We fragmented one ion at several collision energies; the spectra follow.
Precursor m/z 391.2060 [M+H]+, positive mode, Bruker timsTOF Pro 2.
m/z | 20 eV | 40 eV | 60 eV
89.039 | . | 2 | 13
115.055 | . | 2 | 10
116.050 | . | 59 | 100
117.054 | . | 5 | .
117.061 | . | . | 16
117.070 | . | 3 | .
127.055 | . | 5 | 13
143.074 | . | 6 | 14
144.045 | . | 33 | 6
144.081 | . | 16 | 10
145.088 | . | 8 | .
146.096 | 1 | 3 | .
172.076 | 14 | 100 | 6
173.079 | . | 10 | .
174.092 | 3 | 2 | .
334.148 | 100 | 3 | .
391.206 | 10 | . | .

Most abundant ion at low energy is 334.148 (C18H24NO3S+); at high energy it is 116.050 (C8H6N+).
FRAGMENTS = 334.148 C18H24NO3S+, 172.076 C11H10NO+, 144.081 C10H10N+, 144.045 C9H6NO+, 143.074 C10H9N+, 127.055 C10H7+, 117.061 C5H11NS+, 116.050 C8H6N+
FORMULA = C21H30N2O3S
SMILES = O=C(NC1CC1)c1ccc(CN(C2CC2)S(=O)(=O)CC2CCCCC2)cc1
